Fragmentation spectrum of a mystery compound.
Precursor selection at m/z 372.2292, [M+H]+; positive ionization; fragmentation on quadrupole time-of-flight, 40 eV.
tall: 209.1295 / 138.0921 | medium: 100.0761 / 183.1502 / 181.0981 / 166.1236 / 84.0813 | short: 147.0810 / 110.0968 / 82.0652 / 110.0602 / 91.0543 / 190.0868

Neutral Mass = 371.2209
Precursor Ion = C21H30N3O3+
Fragments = 209.1295 C11H17N2O2+, 183.1502 C10H19N2O+, 181.0981 C9H13N2O2+, 138.0921 C8H12NO+, 100.0761 C5H10NO+
Diagnostic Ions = 84.0813 = tetrahydropyridinium (piperidine type)
Formula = C21H29N3O3
Rdbe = 9
Groups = lactam; urea; benzene ring; piperidine
Smiles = O=C(NCC1CCOc2ccccc21)N1CCC(N2CCCCC2=O)CC1
